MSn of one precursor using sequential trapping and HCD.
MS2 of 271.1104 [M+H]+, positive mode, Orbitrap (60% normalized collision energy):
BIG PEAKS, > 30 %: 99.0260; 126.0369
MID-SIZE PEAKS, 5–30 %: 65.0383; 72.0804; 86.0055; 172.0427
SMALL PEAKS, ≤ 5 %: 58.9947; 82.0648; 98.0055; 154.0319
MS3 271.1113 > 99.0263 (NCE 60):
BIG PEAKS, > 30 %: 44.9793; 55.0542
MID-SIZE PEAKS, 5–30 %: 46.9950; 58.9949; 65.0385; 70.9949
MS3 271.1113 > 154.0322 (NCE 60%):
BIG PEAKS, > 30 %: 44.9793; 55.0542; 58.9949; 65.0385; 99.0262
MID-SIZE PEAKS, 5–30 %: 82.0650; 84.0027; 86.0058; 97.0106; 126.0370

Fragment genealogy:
C12H19N2O3S+ -(C5H11NO2)-> C7H8NOS+
- Anyone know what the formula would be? C12H18N2O3S
- Any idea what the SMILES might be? C(=O)(O)CN(CCC)C(=O)c1ncsc1C(C)C
